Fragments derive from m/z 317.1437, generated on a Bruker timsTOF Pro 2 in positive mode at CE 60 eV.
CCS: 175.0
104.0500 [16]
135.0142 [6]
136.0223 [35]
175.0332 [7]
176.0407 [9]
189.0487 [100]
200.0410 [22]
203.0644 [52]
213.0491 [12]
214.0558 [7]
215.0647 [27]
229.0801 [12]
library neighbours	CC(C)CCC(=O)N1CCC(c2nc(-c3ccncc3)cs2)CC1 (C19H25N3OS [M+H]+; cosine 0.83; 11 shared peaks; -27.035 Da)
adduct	[M+H]+
candidate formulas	C16H20N4OS (+2.0 ppm), C21H17FN2 (-3.6 ppm), C10H22F2N4O3S (-5.2 ppm), C11H20F4N4S (+6.1 ppm); 43 CHNOPSFCl formulas within 10 ppm
formula	C16H20N4OS
fragments	203.0644 C11H11N2S+; 189.0487 C10H9N2S+; 136.0223 C7H6NS+
smiles	CC(C(N)=O)N1CCC(c2nc(-c3ccncc3)cs2)CC1
name	2-{4-[4-(pyridin-4-yl)-1,3-thiazol-2-yl]piperidin-1-yl}propanamide
